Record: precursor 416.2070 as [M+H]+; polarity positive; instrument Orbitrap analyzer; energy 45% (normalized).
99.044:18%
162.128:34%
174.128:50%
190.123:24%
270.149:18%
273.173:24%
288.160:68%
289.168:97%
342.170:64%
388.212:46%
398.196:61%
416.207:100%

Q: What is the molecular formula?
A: C23H29NO6
Q: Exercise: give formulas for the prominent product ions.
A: 342.170 C20H24NO4+; 289.168 C17H23NO3+; 288.160 C17H22NO3+
Q: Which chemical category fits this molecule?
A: Organoheterocyclic compounds > Azepanes
Q: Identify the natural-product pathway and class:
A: Alkaloids / Ornithine alkaloids
Q: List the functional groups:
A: lactone, ketone, methoxy, tertiary amine, pyrrolidine
Q: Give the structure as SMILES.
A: C1(=O)OC(C2CCC34C(=C(C)C(=O)C35OC(=O)C(C)=C5OC)CCCCN24)CC1C
Q: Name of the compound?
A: Protostemotinine
Q: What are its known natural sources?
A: Stemona japonica, Stemona sessilifolia, Stemona kerrii, Stemona mairei
